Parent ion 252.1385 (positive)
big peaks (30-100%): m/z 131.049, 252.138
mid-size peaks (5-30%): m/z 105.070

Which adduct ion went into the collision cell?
[M+H]+
Elemental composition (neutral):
C17H17NO
Peak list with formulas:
131.049 C9H7O+, 105.070 C8H9+
Into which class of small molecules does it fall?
Cinnamic acid amides
Key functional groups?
amide; benzene ring
Structure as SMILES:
c1cccc(CCNC(=O)C=Cc2ccccc2)c1
Compound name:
N-Phenethylcinnamamide
Documented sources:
Acmella radicans, Spilanthes radicans, among others
Instrument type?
Orbitrap ID-X
CE:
NCE 20%
